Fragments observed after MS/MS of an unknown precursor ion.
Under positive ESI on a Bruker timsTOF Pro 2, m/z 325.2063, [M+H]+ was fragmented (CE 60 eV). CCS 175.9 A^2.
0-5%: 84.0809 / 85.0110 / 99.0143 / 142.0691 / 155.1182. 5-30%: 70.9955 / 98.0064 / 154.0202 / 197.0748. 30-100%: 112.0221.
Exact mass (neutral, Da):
324.1984
Best-matching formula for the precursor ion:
C16H29N4OS+
Fragment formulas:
197.0748 C9H13N2OS+; 154.0202 C6H6N2OS+; 142.0691 C7H12NS+; 112.0221 C5H6NS+; 99.0143 C4H5NS+; 98.0064 C4H4NS+
Looking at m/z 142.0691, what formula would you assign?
C7H12NS+
Seeing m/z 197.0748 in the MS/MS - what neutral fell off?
C7H16N2
What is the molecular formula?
C16H28N4OS
Unsaturation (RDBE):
5
List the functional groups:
tertiary amine; urea; pyrrolidine; thiazole
Propose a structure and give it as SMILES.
CN(C)CC1CCN(C(=O)NCc2cnc(CC(C)C)s2)C1
